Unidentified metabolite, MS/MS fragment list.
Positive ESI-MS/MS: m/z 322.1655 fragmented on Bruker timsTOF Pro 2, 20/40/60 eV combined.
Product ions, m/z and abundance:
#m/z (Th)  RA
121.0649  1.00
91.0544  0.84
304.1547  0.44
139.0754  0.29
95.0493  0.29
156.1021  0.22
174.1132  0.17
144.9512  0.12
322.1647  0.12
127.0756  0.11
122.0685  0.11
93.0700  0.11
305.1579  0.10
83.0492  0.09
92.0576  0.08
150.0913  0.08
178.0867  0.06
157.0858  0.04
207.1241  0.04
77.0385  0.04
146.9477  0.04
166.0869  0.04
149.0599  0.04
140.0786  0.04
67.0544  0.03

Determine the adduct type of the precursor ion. [M+H]+
Best-fit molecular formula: C17H23NO5
SMILES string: COc1ccccc1CC(=O)NCC(C(=O)O)C1CCOCC1
